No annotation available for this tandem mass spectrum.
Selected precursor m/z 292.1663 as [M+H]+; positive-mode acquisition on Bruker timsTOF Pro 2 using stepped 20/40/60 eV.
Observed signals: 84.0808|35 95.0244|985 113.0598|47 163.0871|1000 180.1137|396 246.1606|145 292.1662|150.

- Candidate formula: C15H21N3O3
- What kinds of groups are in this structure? carboxylic acid, amide, pyrazole
- 2D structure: CC(NC(=O)c1ccn(C2CCCC2)n1)(C(=O)O)C1CC1
